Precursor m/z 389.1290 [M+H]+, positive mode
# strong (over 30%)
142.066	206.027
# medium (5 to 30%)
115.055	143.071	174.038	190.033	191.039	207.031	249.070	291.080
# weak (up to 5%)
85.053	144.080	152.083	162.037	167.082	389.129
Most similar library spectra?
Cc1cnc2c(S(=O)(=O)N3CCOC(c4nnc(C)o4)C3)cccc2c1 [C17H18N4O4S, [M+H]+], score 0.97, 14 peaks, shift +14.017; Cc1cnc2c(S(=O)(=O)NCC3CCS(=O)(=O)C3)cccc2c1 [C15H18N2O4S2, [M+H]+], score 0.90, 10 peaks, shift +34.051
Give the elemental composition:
C18H20N4O4S
Give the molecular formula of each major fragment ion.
291.080 C14H15N2O3S+, 249.070 C12H13N2O2S+, 206.027 C10H8NO2S+, 190.033 C10H8NOS+, 142.066 C10H8N+
Structure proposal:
CCc1nnc(C2CN(S(=O)(=O)c3cccc4cc(C)cnc34)CCO2)o1
Instrument:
Bruker timsTOF Pro 2
Which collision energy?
40 eV
Collision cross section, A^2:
182.5
